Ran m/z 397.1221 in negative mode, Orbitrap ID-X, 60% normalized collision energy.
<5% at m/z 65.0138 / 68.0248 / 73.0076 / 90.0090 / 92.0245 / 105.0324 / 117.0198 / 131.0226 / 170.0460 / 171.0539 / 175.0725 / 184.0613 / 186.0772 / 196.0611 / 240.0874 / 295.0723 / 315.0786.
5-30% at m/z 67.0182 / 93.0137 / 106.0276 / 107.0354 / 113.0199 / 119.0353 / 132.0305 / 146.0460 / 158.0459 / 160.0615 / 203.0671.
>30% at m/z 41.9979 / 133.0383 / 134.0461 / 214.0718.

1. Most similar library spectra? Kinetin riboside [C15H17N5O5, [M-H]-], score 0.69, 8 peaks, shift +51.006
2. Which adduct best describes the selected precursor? [M-H]-
3. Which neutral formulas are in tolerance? C24H18F4O (0.0 ppm), C14H17ClF2N10 (-0.1 ppm), C11H20F2N8O4S (-0.6 ppm), C19H16F2N6O2 (-2.3 ppm), C25H14N6 (+3.5 ppm); 84 CHNOPSFCl formulas within 5 ppm
4. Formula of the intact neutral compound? C19H16F2N6O2
5. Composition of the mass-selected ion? C19H15F2N6O2-
6. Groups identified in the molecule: amide, benzene ring, furan, pyrazole, pyrimidine, aryl fluoride
7. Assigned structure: c1cc(F)cc(F)c1C(=O)NCCn1ncc2c(NCc3ccco3)ncnc21
